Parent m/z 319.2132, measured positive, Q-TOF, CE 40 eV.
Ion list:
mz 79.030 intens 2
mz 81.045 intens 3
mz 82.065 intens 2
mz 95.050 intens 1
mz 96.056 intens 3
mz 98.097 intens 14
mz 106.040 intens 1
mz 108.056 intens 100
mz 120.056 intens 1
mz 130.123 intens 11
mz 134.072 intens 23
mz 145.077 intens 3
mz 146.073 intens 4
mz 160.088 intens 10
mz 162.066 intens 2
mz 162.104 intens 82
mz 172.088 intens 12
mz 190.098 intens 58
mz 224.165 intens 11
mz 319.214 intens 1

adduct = [M+H]+
formula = C17H26N4O2
smiles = COCC1CCN(C(=O)C2CCN(c3cnccn3)CC2)CC1
